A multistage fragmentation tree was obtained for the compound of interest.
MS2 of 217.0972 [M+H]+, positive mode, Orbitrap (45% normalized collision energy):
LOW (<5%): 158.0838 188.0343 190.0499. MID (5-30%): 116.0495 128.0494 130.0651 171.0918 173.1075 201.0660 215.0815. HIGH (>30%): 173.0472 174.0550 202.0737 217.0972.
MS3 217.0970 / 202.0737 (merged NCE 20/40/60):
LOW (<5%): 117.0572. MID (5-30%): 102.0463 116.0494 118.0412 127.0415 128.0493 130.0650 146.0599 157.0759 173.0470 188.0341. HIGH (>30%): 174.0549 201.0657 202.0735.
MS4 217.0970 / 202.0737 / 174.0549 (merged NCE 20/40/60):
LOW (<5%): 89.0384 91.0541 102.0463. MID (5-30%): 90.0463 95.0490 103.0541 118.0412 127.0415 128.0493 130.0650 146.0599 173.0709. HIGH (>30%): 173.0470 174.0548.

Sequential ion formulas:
C12H13N2O2+, minus CH3 gives C11H10N2O2+, minus CH2N gives C10H8NO2+
formula	C12H12N2O2
smiles	CN(C)c1cc(C(=O)O)c2ccccc2n1
name	2-(dimethylamino)quinoline-4-carboxylic acid
